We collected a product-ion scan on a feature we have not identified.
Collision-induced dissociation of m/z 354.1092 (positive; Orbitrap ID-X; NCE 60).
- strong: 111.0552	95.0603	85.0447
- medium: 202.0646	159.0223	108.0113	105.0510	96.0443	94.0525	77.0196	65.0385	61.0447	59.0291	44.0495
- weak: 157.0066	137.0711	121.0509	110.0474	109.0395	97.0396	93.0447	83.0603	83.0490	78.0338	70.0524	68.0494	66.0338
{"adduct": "[M+H]+", "neutral_mass": "353.1021", "fragments": "202.0646 C7H12N3O2S+; 159.0223 C5H7N2O2S+; 108.0113 C2H6NO2S+; 96.0443 C5H6NO+; 95.0603 C5H7N2+; 94.0525 C5H6N2+; 85.0447 C5H6F+; 77.0196 C3H3F2+", "formula": "C13H18F3N3O3S", "smiles": "c1(NC(=O)C(CC)CC(F)(F)F)ccc(S(=O)(=O)N(C)C)cn1"}
